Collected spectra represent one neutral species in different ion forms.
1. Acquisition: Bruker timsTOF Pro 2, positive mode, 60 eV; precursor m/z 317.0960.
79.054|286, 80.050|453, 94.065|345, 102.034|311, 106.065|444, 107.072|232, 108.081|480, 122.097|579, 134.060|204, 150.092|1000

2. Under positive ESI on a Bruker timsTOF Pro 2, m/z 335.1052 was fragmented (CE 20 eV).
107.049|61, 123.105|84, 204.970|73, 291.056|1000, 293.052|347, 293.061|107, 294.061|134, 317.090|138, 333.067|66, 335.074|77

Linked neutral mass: 334.0993 from 317.0960 as [M+H-H2O]+, 334.0979 from 335.1052 as [M+H]+
Q: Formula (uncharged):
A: C16H18N2O4S
Q: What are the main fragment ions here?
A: from the [M+H-H2O]+ precursor, 150.092 C9H12NO+, 122.097 C8H12N+, 108.081 C7H10N+, 106.065 C7H8N+, 80.050 C5H6N+
Q: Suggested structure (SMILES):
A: N#Cc1ccccc1S(=O)(=O)N1CCC(C2(C(=O)O)CC2)CC1
